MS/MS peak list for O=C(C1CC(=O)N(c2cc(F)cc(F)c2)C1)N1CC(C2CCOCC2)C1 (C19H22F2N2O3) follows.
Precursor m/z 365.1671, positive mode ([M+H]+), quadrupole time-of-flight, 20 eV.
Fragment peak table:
107.086 / 9
125.096 / 4
142.047 / 16
180.102 / 2
194.119 / 2
196.134 / 3
224.128 / 100
236.128 / 2
241.078 / 2
365.168 / 59
Ion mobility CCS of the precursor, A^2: 193.7
